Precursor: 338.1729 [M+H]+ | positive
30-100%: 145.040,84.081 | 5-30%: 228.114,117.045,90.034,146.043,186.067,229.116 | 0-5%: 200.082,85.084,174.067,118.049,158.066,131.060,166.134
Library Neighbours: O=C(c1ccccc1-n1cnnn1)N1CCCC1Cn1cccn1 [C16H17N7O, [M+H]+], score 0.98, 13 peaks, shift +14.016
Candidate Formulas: C17H19N7O (+1.5 ppm), C16H23N3O5 (+5.5 ppm), C19H28ClNS (+7.5 ppm); 39 CHNOPSFCl formulas within 10 ppm
Formula: C17H19N7O
Fragments: 228.114 C13H14N3O+; 145.040 C8H5N2O+; 117.045 C7H5N2+; 90.034 C6H4N+; 84.081 C5H10N+
Smiles: Cc1cnn(CC2CCCN2C(=O)c2ccccc2-n2cnnn2)c1
Instrument: Bruker timsTOF Pro 2
Collision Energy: 40 eV
Ccs: 173.3
